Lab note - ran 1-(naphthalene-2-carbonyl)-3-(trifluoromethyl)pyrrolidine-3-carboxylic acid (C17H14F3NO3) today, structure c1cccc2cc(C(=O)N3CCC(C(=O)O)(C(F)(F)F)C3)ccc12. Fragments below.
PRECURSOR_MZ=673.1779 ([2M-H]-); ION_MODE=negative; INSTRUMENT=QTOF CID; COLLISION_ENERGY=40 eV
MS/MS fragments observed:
m/z 98.0416, intensità 3 | m/z 170.0611, intensità 5 "C11H8NO-" | m/z 232.0774, intensità 4 | m/z 272.0893, intensità 29 "C16H12F2NO-" | m/z 292.0952, intensità 100 "C16H13F3NO-" | m/z 336.0849, intensità 15 "C17H13F3NO3-"
